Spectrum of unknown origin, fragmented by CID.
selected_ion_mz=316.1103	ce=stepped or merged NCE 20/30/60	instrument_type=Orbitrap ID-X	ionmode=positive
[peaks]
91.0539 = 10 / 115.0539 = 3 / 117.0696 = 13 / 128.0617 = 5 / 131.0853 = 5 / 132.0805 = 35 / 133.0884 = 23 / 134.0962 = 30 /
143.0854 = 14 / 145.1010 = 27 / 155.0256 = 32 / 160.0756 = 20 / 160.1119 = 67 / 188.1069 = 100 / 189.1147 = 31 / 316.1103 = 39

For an [M+H]+ ion, the uncharged species has mass 316.1103 - 1.0073 = 315.1030 Da.
Mass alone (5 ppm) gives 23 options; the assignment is C18H18ClNO2, error +1.3 ppm, RDBE 10.
So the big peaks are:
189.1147 C12H15NO+, loss of C6H4ClO
188.1069 C12H14NO+, loss of C6H5ClO
160.1119 C11H14N+, loss of C7H5ClO2
155.0256 C8H8ClO+, loss of C10H11NO
134.0962 C9H12N+, loss of C9H7ClO2
133.0884 C9H11N+, loss of C9H8ClO2
132.0805 C9H10N+, loss of C9H9ClO2
Substructure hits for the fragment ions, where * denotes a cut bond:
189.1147 *C(C)C(=O)Nc1ccc2c(c1)CCC2
188.1069 *C(C)C(=O)Nc1ccc2c(c1)CCC2
155.0256 *C(C)Oc1ccccc1Cl
134.0962 *Nc1ccc2c(c1)CCC2
Identified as CC(Oc1ccccc1Cl)C(=O)Nc1ccc2c(c1)CCC2 (molecular formula C18H18ClNO2).
